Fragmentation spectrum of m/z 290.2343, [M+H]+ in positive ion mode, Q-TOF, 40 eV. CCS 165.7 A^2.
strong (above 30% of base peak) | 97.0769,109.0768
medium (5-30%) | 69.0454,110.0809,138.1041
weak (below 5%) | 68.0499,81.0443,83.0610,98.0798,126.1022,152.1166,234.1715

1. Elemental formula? C16H27N5
2. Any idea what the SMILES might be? CCn1nccc1CNC(C)c1cn(C(C)(C)C)nc1C
